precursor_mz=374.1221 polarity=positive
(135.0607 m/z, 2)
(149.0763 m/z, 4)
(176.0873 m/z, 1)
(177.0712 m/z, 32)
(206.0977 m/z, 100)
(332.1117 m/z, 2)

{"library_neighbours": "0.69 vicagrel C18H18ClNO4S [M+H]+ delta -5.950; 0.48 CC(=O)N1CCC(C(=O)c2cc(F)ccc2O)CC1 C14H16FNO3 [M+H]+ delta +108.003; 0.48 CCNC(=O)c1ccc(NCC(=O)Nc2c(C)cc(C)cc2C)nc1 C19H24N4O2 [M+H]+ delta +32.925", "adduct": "[M+H]+", "formula": "C20H20FNO3S", "fragments": "206.0977 C12H13FNO+, 177.0712 C11H10FO+, 149.0763 C10H10F+", "rdbe": "11", "class": "Thienopyridines", "smiles": "CC(=O)Oc1cc2c(s1)CCN(C(C(=O)C1CC1)c1ccccc1F)C2", "name": "Prasugrel", "instrument": "Orbitrap ID-X", "collision_energy": "30% (normalized)"}
